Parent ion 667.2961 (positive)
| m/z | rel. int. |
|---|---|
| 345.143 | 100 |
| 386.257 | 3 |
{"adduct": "[2M+Na]+", "formula": "C16H22N2O5", "precursor_ion": "C32H44N4NaO10+", "fragments": "345.143 C16H22N2NaO5+", "instrument": "Bruker timsTOF Pro 2", "collision_energy": "40 eV", "ccs": "248.6"}
